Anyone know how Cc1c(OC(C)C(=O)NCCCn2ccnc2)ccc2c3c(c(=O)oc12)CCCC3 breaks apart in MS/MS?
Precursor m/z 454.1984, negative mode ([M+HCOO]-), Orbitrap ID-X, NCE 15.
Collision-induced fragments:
(44.9975 0.22) (229.0855 0.54) (336.1690 0.08) (408.1911 1.00)
